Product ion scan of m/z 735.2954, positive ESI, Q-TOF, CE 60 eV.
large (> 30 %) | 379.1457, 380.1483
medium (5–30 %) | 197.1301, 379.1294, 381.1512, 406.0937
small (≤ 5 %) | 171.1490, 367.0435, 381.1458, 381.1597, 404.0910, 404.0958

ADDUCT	[2M+Na]+
FORMULA	C20H21FN2O3
SMILES	c1(OC)ccc(CNC(=O)C2CCCN2C(=O)c2ccccc2)cc1F
